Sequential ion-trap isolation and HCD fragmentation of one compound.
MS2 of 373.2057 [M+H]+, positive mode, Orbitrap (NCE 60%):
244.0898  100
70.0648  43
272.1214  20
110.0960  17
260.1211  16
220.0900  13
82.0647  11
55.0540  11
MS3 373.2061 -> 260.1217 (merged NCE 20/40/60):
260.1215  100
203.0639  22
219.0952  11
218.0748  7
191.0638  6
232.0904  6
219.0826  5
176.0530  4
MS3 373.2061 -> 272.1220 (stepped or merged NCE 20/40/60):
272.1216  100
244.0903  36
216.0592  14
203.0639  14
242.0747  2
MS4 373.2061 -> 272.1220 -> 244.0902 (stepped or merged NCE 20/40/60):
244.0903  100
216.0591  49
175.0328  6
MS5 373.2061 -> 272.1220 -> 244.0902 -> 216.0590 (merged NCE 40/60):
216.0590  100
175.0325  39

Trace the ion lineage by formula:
C20H29N4OS+ -(C6H11NO)-> C14H18N3S+
C20H29N4OS+ -(C5H11NO)-> C15H18N3S+ -(C2H4)-> C13H14N3S+ -(C2H4)-> C11H10N3S+
1. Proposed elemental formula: C20H28N4OS
2. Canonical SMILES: Cc1nc(NC2CCN(C3CCOCC3)C2)c2c3c(sc2n1)CCCC3
